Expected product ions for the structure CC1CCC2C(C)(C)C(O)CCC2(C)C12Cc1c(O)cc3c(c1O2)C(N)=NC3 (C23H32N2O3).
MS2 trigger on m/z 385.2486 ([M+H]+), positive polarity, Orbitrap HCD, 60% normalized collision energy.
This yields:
132.0443 3
149.0709 4
177.0660 100
178.0739 10
